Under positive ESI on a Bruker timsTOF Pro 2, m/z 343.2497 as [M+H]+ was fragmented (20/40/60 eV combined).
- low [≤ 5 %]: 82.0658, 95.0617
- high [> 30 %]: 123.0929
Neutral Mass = 342.2420
Candidate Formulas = C20H30N4O (+1.3 ppm), C10H28F2N10O (+2.5 ppm), C20H38S2 (+2.7 ppm), C12H31FN6O4 (+9.8 ppm); 15 CHNOPSFCl formulas within 10 ppm
Formula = C20H30N4O
Fragments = 123.0929 C7H11N2+
Groups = secondary amine, tertiary amine, benzene ring, morpholine, pyrazole
Smiles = CCc1nn(C)cc1CNCC1OCCN(CC)C1c1ccccc1
